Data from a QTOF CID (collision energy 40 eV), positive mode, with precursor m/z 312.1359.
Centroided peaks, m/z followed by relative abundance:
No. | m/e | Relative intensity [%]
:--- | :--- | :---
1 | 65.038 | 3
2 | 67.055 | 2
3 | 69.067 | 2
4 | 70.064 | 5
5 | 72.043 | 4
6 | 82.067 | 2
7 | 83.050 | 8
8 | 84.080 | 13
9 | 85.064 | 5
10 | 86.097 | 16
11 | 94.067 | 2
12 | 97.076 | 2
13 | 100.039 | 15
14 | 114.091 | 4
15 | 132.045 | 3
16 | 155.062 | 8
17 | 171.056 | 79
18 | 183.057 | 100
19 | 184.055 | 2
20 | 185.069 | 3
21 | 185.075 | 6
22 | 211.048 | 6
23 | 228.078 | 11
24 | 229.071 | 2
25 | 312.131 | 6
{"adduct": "[M+H]+", "formula": "C17H17N3O3", "groups": "amide; nitrile; benzene ring; pyridine", "smiles": "N#Cc1cn(CC(=O)NCC2CCCO2)c2ccccc2c1=O"}
